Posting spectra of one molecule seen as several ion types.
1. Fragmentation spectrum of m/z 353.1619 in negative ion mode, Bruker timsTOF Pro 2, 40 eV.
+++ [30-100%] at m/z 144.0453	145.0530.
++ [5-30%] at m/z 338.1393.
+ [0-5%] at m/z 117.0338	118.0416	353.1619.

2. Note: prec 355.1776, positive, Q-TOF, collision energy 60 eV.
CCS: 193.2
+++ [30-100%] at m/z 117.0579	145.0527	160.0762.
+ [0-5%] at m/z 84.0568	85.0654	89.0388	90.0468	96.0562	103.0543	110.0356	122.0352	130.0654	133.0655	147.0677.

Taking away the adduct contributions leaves 354.1692 from 353.1619 as [M-H]-; 354.1703 from 355.1776 as [M+H]+.
formula: C19H22N4O3
fragments: from the [M-H]- precursor, 338.1393 C18H18N4O3-; 144.0453 C9H6NO-; 118.0416 C6H4N3-
smiles: COc1ccc2[nH]cc(CC(=O)Nc3cnn(CC4CCCO4)c3)c2c1
